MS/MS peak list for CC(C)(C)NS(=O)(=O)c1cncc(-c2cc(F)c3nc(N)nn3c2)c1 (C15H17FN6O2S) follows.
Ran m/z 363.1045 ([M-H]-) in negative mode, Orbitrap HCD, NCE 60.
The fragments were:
strong (>30%): 63.9622 [O2S-] 228.0687 [C11H7FN5-] 243.0793
medium (5-30%): 136.0437 [C4H10NO2S-] 227.0609 244.0634 281.0949 283.1105
